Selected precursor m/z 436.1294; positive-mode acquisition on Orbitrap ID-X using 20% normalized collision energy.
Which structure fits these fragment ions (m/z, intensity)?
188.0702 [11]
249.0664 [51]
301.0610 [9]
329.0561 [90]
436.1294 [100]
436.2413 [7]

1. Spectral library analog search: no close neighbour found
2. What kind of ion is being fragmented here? [M+H]+
3. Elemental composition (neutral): C21H20F3N3O2S
4. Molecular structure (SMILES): C(C)N1C(=O)C(CC(=O)Nc2cccc(C)c2)SC1=Nc1cccc(C(F)(F)F)c1
